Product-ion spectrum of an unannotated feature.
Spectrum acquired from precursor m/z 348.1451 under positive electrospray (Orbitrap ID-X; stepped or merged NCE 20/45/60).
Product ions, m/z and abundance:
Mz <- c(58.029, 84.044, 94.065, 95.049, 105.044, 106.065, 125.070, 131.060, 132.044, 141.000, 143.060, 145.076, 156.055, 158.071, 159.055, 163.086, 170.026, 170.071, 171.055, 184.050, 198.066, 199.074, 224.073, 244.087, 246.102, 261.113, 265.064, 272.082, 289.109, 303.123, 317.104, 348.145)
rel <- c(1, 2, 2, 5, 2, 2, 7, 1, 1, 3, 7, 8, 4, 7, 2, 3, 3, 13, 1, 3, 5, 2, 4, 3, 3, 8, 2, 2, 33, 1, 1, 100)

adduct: [M+H]+
formula: C19H17N5O2
smiles: CNC(=O)c1cccc(N2CC(O)=C(c3nc4ccccc4[nH]3)C2=N)c1
